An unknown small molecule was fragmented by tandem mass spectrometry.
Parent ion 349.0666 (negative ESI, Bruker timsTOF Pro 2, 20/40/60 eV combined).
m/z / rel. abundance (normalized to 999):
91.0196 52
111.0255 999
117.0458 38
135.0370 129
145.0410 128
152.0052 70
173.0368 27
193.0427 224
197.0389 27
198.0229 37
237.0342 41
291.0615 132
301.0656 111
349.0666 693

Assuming [M-H]-, what neutral mass results? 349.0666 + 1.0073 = 350.0739 Da.
Formula: C16H15FN2O4S, +0.6 ppm, RDBE 10 (one of 126 candidates at 10 ppm).
Fragment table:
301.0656 C15H13N2O3S-, loss of CHFO
291.0615 C14H12FN2O2S-, loss of C2H2O2
237.0342 C10H9N2O3S-, loss of C6H5FO
198.0229 C8H8NO3S-, loss of C8H6FNO
152.0052 C6H4N2OS-, loss of C10H10FO3
111.0255 C6H4FO-, loss of C10H10N2O3S
Substructures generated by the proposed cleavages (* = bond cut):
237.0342 *CC(=O)Nc1nc(C)c(C(=O)OCC=C)s1
152.0052 *CC(=O)Nc1nc(C)c(*)s1
111.0255 *Oc1ccccc1F
Candidate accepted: C=CCOC(=O)c1sc(NC(=O)COc2ccccc2F)nc1C, C16H15FN2O4S.
